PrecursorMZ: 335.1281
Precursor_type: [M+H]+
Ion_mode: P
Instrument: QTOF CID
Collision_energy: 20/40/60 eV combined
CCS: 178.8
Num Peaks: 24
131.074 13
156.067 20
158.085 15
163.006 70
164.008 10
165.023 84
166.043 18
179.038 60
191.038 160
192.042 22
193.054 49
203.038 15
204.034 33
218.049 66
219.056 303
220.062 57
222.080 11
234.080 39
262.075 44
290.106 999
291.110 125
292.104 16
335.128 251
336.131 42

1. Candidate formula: C16H19ClN4O2
2. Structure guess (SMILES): N#Cc1ccc(Cl)cc1N1CCN(C2(C(N)=O)CCOC2)CC1
